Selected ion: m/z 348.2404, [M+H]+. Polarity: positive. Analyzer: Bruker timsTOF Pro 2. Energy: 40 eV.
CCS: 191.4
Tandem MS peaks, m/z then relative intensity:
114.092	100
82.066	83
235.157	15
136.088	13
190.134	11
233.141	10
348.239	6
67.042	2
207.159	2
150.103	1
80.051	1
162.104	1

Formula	C18H29N5O2
Groups	amide, methoxy, tertiary amine, aniline nitrogen, piperidine, pyrrolidine, pyrimidine
Smiles	COC1CC(C(=O)NC2CCN(c3cc(C)nc(C)n3)CC2)N(C)C1
